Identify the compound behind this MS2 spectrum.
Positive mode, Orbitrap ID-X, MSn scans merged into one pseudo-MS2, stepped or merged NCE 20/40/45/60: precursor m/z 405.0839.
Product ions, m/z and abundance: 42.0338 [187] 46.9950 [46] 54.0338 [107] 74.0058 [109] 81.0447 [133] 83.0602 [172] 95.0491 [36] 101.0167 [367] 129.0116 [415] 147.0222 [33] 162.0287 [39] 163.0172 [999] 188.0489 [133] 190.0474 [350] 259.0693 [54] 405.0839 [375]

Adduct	[M+H]+
Formula	C15H15F3N4O4S
Smiles	Cn1cnc(S(=O)(=O)NC2CCN(c3cccc(OC(F)(F)F)c3)C2=O)c1
